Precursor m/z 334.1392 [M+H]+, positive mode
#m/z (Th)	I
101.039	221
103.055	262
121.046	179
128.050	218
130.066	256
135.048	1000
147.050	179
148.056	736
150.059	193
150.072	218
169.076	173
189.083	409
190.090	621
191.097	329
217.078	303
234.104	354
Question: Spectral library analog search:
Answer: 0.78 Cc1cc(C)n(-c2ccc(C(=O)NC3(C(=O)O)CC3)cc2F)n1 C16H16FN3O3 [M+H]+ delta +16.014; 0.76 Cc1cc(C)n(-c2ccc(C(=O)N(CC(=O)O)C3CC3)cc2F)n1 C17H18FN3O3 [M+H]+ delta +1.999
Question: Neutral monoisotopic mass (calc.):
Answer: 333.1311
Question: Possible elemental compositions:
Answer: C12H15F4N7 (-1.7 ppm), C17H20FN3OS (+2.4 ppm), C22H17F2N (-2.9 ppm), C13H26ClF2NO2S (-6.5 ppm); 53 CHNOPSFCl formulas within 10 ppm
Question: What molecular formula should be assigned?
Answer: C17H20FN3OS
Question: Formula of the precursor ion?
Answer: C17H21FN3OS+
Question: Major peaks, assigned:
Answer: 234.104 C12H13FN3O+, 190.090 C11H11FN2+, 189.083 C11H10FN2+, 148.056 C9H7FN+, 135.048 C8H6FN+
Question: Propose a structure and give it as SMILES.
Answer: c1(C)cc(C)n(-c2ccc(C(=O)NC3CCSCC3)cc2F)n1
Question: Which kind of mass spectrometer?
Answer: Bruker timsTOF Pro 2
Question: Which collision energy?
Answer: 60 eV
Question: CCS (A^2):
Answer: 190.1
